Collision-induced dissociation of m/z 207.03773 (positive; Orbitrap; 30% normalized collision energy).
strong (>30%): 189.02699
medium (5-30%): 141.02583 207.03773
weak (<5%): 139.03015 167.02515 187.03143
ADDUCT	[M+H]+
NEUTRAL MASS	206.0303
FORMULA	C7H5F3N2O2
PRECURSOR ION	C7H6F3N2O2+
GROUPS	carboxylic acid; pyridine; trifluoromethyl
SMILES	Nc1nccc(C(F)(F)F)c1C(=O)O
NAME	2-AMINO-4-(TRIFLUOROMETHYL)NICOTINIC ACID
